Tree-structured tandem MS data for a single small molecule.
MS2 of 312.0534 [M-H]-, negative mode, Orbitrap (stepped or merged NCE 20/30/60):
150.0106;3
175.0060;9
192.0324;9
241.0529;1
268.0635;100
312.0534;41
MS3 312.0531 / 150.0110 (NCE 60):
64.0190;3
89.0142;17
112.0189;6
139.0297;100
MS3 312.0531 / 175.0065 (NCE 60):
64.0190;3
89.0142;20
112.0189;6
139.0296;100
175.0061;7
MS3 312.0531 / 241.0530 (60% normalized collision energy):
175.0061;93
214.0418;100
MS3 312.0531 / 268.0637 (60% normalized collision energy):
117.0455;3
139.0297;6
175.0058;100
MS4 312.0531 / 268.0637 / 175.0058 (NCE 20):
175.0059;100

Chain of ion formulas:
C16H11ClN3O2-, minus C7H7NO2 gives C9H4ClN2-
C16H11ClN3O2-, minus CO2 gives C15H11ClN3-, minus C6H7N gives C9H4ClN2-
Anyone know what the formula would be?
C16H12ClN3O2
Putative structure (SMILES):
Nc1c(-c2ccc(Cl)cc2)cnn1-c1ccc(C(=O)O)cc1
